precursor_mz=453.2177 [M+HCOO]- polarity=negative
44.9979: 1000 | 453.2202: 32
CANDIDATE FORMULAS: C20H32N4O3S (0.0 ppm), C19H34ClFN2O4 (+0.9 ppm), C19H37ClN2O3S (-4.5 ppm); 35 CHNOPSFCl formulas within 5 ppm
FORMULA: C20H32N4O3S
SMILES: CC(C)n1cnc(S(=O)(=O)N2CCC(C(=O)NCCC3=CCCCC3)CC2)c1
NAME: N-[2-(CYCLOHEX-1-EN-1-YL)ETHYL]-1-{[1-(PROPAN-2-YL)-1H-IMIDAZOL-4-YL]SULFONYL}PIPERIDINE-4-CARBOXAMIDE
INSTRUMENT: Orbitrap ID-X
COLLISION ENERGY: NCE 15%
